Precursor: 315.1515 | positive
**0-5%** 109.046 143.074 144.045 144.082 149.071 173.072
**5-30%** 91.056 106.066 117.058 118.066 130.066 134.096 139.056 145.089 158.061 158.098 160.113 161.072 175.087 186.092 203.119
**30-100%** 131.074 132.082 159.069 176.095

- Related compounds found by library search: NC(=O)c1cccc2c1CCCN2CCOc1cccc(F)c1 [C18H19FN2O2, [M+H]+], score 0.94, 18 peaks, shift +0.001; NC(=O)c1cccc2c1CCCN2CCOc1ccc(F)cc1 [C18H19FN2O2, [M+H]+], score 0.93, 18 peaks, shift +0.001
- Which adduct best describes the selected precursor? [M+H]+
- Empirical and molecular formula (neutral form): C18H19FN2O2
- What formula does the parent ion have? C18H20FN2O2+
- How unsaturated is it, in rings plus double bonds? 10
- Substructure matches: amide, aniline nitrogen, benzene ring, aryl fluoride
- Give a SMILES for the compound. NC(=O)c1cccc2c1CCCN2CCOc1ccccc1F
- MS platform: Bruker timsTOF Pro 2
- Energy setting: 40 eV
